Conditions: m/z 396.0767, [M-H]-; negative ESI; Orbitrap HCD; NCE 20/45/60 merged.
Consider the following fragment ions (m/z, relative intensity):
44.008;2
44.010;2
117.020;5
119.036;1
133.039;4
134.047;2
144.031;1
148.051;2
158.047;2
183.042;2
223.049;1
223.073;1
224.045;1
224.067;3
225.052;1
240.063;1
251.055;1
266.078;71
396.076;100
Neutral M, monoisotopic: 397.0854. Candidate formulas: C21H12ClN7 (-0.7 ppm), C16H23ClF2NO2PS (-1.0 ppm), C13H15F4N5O3S (+2.0 ppm), C18H13ClFN7O (-3.6 ppm), C11H20N5O7PS (+4.7 ppm); 95 CHNOPSFCl formulas within 5 ppm. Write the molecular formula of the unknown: C18H13ClFN7O. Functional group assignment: lactam, benzene ring, imidazole, pyrazole, pyrimidine, aryl fluoride, aryl chloride. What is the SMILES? Cc1nn(-c2ncnc3nc[nH]c23)c2c1C(c1ccc(F)cc1Cl)CC(=O)N2. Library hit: TM-N1324.
